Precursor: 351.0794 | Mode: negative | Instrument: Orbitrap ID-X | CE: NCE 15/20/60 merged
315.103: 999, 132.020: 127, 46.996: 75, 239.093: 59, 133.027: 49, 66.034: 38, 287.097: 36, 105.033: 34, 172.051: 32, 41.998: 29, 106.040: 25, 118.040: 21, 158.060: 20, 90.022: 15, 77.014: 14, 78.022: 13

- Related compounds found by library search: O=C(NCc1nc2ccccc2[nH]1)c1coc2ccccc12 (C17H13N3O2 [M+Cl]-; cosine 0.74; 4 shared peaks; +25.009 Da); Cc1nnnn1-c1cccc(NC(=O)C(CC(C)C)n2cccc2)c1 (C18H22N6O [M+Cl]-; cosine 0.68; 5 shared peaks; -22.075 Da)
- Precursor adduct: [M+Cl]-
- Formula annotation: C14H16N6OS
- PRECURSOR_FORMULA: C14H16ClN6OS-
- Annotated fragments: 315.103 C14H15N6OS-; 66.034 C4H4N-; 46.996 CH3S-
- Double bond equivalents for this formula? 10
- Enter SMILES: CSCCC(C(=O)Nc1ccn2nnnc2c1)n1cccc1
